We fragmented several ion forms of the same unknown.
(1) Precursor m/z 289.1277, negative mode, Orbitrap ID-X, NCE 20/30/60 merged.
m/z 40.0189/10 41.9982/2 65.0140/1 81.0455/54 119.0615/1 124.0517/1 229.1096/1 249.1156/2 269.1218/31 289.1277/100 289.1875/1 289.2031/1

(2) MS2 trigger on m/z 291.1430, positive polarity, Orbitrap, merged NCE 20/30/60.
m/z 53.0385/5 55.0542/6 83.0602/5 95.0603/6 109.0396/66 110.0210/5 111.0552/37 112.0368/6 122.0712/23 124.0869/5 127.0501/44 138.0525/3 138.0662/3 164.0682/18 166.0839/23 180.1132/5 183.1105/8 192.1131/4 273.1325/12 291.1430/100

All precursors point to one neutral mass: 290.1350 from 289.1277 as [M-H]-; 290.1357 from 291.1430 as [M+H]+.
Formula: C12H17F3N4O. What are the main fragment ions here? from the [M-H]- precursor, 269.1218 C12H15F2N4O-; 81.0455 C4H5N2-; 40.0189 C2H2N-. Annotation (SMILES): Cc1cc(C(=O)NCC2CCN(CC(F)(F)F)C2)n[nH]1.
